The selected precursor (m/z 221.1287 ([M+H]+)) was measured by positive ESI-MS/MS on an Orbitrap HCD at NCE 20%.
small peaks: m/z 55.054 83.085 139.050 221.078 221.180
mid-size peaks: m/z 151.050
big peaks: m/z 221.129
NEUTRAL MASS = 220.1212
CANDIDATE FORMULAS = C12H16N2O2 (+1.1 ppm), C9H17FN2O3 (-4.1 ppm)
FORMULA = C12H16N2O2
GROUPS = carboxylic acid; pyridine; pyrrolidine
SMILES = CCC1CCCN1c1cc(C(=O)O)ccn1
